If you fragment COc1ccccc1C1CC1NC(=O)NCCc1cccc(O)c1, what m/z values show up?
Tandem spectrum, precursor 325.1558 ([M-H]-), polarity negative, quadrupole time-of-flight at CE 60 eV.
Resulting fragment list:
148.076: 5 <C9H10NO->
146.059: 8
136.078: 20 <C8H10NO->
119.052: 99 <C8H7O->
107.056: 13
107.051: 93 <C7H7O->
106.043: 100 <C7H6O->
93.035: 6 <C6H5O->
CCS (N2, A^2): 176.9
